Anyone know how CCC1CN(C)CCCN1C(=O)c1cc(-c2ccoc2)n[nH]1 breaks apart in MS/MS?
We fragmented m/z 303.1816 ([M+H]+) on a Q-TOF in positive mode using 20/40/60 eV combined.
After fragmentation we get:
HIGH, above 30% of base peak:
161.0356, 303.1817
MID, 5-30%:
105.0454, 106.0295, 133.0403, 143.1553, 232.1088
LOW, below 5%:
78.0343, 100.1126, 218.0929
